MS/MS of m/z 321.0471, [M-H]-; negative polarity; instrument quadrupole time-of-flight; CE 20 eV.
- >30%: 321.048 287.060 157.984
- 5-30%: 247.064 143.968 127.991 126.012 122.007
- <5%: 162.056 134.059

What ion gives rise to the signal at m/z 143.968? C5H3ClNS-. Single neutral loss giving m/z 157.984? C9H9NO2. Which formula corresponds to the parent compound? C15H15ClN2O2S. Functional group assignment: amide, methoxy, thioether, benzene ring, pyridine, aryl chloride. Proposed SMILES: COc1cccc(CNC(=O)CSc2ccc(Cl)cn2)c1.
